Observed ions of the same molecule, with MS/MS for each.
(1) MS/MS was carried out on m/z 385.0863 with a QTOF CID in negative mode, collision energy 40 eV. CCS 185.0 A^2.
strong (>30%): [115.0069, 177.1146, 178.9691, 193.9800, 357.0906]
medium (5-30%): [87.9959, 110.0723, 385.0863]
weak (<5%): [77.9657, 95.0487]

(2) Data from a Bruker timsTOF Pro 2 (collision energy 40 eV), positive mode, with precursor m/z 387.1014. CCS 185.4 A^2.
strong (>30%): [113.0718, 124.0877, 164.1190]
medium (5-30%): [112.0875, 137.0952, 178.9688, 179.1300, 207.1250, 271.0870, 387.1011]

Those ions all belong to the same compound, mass 386.0936 from 385.0863 as [M-H]-; 386.0941 from 387.1014 as [M+H]+.
{"formula": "C14H19ClN6O3S", "fragments": "from the [M-H]- precursor, 357.0906 C13H18ClN6O2S-, 193.9800 C4H5ClN3O2S-, 178.9691 C4H4ClN2O2S-, 177.1146 C9H13N4-, 115.0069 C4H4ClN2-", "name": "4-chloro-N-[1-(1,3-dimethyl-1H-pyrazol-5-yl)-2-oxopiperidin-3-yl]-1-methyl-1H-pyrazole-5-sulfonamide", "smiles": "Cc1cc(N2CCCC(NS(=O)(=O)c3c(Cl)cnn3C)C2=O)n(C)n1"}
